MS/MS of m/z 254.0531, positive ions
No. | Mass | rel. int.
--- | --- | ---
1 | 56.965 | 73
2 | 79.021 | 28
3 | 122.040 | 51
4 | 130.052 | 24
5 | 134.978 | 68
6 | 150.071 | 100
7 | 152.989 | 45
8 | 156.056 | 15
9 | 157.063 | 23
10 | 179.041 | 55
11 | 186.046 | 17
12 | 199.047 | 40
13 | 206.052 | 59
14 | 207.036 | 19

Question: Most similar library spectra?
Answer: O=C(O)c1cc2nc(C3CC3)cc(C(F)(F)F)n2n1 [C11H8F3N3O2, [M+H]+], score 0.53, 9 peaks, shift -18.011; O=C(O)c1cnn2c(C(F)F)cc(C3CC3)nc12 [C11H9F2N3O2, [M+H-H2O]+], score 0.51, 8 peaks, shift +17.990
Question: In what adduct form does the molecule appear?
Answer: [M+H-H2O]+
Question: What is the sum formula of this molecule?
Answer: C11H8F3N3O2
Question: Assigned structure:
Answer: C(F)(F)(F)c1cc(C2CC2)nc2c(C(=O)O)cnn12
Question: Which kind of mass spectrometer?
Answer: Orbitrap ID-X
Question: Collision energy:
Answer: NCE 45%
